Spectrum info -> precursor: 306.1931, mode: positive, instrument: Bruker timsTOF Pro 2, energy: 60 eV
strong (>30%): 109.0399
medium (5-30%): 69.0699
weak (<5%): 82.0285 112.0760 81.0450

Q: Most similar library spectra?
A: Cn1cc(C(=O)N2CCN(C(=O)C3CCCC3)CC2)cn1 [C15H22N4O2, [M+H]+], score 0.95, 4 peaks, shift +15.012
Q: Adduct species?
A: [M+H]+
Q: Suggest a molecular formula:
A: C15H23N5O2
Q: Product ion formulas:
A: 112.0760 C6H10NO+; 109.0399 C5H5N2O+; 82.0285 C4H4NO+; 69.0699 C5H9+
Q: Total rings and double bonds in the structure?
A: 7
Q: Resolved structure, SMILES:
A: Cn1cc(C(=O)N2CCN(C(=O)N3CCCCC3)CC2)cn1
